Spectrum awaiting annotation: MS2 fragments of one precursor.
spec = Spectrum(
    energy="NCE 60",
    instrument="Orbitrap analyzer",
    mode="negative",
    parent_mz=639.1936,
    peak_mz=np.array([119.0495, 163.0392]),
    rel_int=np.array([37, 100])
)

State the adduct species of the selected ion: [M+HCOO]-
Which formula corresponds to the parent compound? C28H34O14
Annotated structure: O=C(C=Cc1ccc(OC2OC(CO)C(O)C(O)C2O)cc1)OCc1ccc(OC2OC(CO)C(O)C(O)C2O)cc1
Give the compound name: Shancigusin I
